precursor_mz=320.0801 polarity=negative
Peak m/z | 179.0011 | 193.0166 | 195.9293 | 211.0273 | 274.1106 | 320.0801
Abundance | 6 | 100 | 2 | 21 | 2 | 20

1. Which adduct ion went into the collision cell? [M-H]-
2. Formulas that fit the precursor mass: C14H16N3O4P (-1.5 ppm), C15H16ClN3O3 (-2.0 ppm), C14H8FN9 (-4.0 ppm); 34 CHNOPSFCl formulas within 5 ppm
3. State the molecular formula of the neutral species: C15H16ClN3O3
4. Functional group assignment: amide, benzene ring, pyrimidine, aryl chloride
5. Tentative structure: C1CCC(CNC(=O)Cn2cnc3cc(Cl)ccc3c2=O)O1
6. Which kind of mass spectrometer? Orbitrap ID-X
7. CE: NCE 20
